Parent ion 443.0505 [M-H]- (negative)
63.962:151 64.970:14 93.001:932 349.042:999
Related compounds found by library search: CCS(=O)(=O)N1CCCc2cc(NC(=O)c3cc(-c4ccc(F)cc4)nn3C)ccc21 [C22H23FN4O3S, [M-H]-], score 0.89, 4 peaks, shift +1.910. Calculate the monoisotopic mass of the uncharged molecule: 444.0580. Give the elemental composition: C18H21ClN2O5S2. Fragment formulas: 349.042 C16H14ClN2O3S-, 93.001 C2H5O2S-, 63.962 O2S-. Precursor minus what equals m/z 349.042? C2H6O2S. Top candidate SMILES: CCS(=O)(=O)N1CCCc2cc(NS(=O)(=O)c3cc(Cl)ccc3OC)ccc21. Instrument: Orbitrap ID-X. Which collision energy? 30% (normalized).
